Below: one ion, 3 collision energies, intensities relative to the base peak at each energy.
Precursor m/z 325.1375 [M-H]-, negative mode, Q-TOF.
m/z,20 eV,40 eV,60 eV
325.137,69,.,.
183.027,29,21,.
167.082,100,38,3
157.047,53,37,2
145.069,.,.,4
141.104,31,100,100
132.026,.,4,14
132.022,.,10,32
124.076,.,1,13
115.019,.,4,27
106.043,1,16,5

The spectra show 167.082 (C8H11N2O2-) as the strongest signal at low energy, with 141.104 (C7H13N2O-) taking its place at high energy.
For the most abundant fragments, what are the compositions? 183.027 C9H5F2O2-; 167.082 C8H11N2O2-; 157.047 C8H7F2O-; 141.104 C7H13N2O-; 124.076 C7H10NO-; 115.019 C8H3O-; 106.043 C7H6O-. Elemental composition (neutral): C16H20F2N2O3. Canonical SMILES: NC(=O)C1(NC(=O)Cc2ccc(OC(F)F)cc2)CCCCC1. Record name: 1-{2-[4-(difluoromethoxy)phenyl]acetamido}cyclohexane-1-carboxamide.
